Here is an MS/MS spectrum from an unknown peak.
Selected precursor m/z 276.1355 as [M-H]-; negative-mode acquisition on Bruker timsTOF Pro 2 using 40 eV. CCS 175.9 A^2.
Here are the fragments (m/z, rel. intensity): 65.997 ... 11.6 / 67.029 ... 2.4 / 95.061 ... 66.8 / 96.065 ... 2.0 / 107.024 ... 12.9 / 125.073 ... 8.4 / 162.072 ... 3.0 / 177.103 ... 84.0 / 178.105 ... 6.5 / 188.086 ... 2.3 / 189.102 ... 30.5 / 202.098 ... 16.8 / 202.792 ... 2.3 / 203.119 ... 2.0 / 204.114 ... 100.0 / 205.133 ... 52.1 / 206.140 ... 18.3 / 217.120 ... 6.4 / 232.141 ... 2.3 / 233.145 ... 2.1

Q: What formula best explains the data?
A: C14H19N3O3
Q: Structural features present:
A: carboxylic acid; amide; piperidine; pyrazole
Q: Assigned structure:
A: O=C(O)C1CC12CCN(C(=O)c1cnn(CC)c1)CC2
